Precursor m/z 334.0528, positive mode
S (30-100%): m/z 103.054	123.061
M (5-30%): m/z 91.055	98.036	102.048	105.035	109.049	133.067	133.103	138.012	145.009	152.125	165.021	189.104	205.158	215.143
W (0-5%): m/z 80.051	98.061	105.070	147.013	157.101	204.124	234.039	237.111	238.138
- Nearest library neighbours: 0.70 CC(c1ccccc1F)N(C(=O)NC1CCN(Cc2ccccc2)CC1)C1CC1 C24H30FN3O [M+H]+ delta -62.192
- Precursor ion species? [M+H]+
- Candidate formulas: C14H11F4NO2S (+2.6 ppm), C10H11N3O10 (+3.2 ppm), C17H10F3NOS (+6.0 ppm), C9H18ClFN3O3PS (-7.2 ppm), C8H17Cl2N5O3S (+7.8 ppm); 91 CHNOPSFCl formulas within 10 ppm
- What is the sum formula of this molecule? C14H11F4NO2S
- What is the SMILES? O=S(=O)(NCCc1ccccc1F)c1ccc(F)c(F)c1F
- What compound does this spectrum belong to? 2,3,4-trifluoro-N-[2-(2-fluorophenyl)ethyl]benzene-1-sulfonamide
- Instrument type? Bruker timsTOF Pro 2
- CE: 40 eV
- Collision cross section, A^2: 175.9
